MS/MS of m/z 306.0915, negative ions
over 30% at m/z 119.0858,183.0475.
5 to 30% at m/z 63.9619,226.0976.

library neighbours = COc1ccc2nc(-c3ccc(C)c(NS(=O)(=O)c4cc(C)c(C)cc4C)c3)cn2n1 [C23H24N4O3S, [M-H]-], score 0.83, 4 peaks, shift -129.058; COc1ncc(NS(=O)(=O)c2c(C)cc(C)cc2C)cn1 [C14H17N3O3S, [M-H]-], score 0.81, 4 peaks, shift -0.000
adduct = [M-H]-
formula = C14H17N3O3S
fragments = 63.9619 O2S-
smiles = N(Cc1ccc(-c2ccco2)nc1)S(=O)(=O)N1CCCC1
name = N-((6-(furan-2-yl)pyridin-3-yl)methyl)pyrrolidine-1-sulfonamide
instrument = Orbitrap ID-X
collision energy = 60% (normalized)
